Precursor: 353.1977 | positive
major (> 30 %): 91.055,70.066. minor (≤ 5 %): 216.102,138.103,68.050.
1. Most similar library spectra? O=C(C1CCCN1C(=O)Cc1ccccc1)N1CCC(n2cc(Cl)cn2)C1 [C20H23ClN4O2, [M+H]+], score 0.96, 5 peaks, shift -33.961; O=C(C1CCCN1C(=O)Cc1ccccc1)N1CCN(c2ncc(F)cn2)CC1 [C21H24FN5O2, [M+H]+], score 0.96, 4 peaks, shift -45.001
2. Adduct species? [M+H]+
3. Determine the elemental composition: C20H24N4O2
4. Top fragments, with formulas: 138.103 C7H12N3+; 91.055 C7H7+; 70.066 C4H8N+
5. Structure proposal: O=C(C1CCCN1C(=O)Cc1ccccc1)N1CCC(n2cccn2)C1
6. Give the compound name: 2-phenyl-1-{2-[3-(1H-pyrazol-1-yl)pyrrolidine-1-carbonyl]pyrrolidin-1-yl}ethan-1-one
7. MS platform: Bruker timsTOF Pro 2
8. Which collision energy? 60 eV
9. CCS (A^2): 178.2
